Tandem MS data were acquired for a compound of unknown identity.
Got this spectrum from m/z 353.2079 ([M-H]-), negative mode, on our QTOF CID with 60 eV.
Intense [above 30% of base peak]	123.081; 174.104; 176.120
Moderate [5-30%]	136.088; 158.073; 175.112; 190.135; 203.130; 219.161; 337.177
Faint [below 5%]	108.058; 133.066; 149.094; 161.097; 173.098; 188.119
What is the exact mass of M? 354.2168. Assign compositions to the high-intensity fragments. 176.120 C10H14N3-, 174.104 C10H12N3-, 123.081 C8H11O-. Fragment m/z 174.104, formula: C10H12N3-. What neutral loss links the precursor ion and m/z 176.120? C9H11N3O. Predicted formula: C19H26N6O. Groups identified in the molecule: amide; pyrrolidine; pyrimidine. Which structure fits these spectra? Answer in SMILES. N1(C(=O)c2cncnc2CC)CC(c2nc(C(C)C)n[nH]2)C(C2CC2)C1. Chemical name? 5-[(3R,4R)-3-cyclopropyl-4-[3-(propan-2-yl)-1H-1,2,4-triazol-5-yl]pyrrolidine-1-carbonyl]-4-ethylpyrimidine.
